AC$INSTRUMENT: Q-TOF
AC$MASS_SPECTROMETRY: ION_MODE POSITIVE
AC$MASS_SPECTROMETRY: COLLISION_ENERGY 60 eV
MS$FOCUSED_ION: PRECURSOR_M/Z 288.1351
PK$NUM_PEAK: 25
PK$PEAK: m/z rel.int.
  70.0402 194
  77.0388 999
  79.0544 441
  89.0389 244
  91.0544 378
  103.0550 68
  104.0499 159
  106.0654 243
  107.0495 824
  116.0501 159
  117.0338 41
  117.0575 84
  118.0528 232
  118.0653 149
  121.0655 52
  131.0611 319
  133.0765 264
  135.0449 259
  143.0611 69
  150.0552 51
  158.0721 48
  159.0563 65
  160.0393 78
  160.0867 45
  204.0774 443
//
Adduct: [M+H]+
Candidate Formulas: C15H17N3O3 (+2.9 ppm), C7H22ClN7OS (-5.9 ppm), C11H23ClFNO4 (-7.5 ppm), C8H14FN9O2 (+8.3 ppm), C12H21N3O3S (-8.8 ppm); 28 CHNOPSFCl formulas within 10 ppm
Formula: C15H17N3O3
Fragments: 204.0774 C10H10N3O2+; 135.0449 C8H7O2+; 107.0495 C7H7O+; 91.0544 C7H7+; 77.0388 C6H5+
Smiles: c1cc(-n2cncn2)c(C)cc1C(=O)OCC1CCCO1
